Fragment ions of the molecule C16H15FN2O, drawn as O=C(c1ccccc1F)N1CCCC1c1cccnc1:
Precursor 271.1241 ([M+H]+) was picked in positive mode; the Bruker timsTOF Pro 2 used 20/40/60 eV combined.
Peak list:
strong (>30%): 123.025 [C7H4FO+] 271.125 [C16H16FN2O+]
medium (5-30%): 75.024 95.030 [C6H4F+] 132.080 [C9H10N+] 147.092
weak (<5%): 74.016 80.051 117.058 130.066 253.114 [C16H14FN2+]
CCS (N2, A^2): 162.5
